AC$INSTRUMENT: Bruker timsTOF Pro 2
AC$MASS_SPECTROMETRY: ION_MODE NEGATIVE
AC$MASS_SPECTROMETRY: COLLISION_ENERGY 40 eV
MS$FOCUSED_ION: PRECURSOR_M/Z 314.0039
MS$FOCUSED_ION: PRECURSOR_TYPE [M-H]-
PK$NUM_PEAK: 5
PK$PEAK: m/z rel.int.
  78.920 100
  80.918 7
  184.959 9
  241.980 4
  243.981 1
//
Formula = C12H14BrNO4
Fragments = 241.980 C9H9BrNO2-; 184.959 C7H6BrO-; 78.920 Br-
Smiles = COc1cc(C(=O)N(C)CCC(=O)O)ccc1Br
Name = 3-[1-(4-bromo-3-methoxyphenyl)-N-methylformamido]propanoic acid
